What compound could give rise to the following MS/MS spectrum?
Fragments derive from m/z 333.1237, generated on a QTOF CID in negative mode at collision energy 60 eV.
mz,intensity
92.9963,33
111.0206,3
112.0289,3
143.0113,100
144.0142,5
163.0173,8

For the [M-H]- case the neutral comes to 333.1237 + 1.0073 = 334.1310 Da.
Even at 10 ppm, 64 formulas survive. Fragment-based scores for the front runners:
C12H22N4O5S -0.3 ppm, 100%
C14H19N6O2P +0.8 ppm, 100%
C15H18F4N2O2 +1.6 ppm, 100%
C13H15FN8O2 +2.3 ppm, 100%
C17H19FN2O4 -5.7 ppm, 100%
Fragment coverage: C15H18F4N2O2 equals C12H22N4O5S. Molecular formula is C15H18F4N2O2 (+1.6 ppm, RDBE 6).
Peak-by-peak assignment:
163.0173 C7H3F4-, loss of C8H14N2O2
143.0113 C7H2F3-, loss of C8H15FN2O2
112.0289 C4H4N2O2-, loss of C11H13F4
Annotated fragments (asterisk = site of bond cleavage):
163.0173 *c1cc(C(F)(F)F)ccc1F
112.0289 *C(=O)NC(*)(C)C(N)=O
Structure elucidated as CC(C)CC(C)(NC(=O)c1cc(C(F)(F)F)ccc1F)C(N)=O; its formula is C15H18F4N2O2.
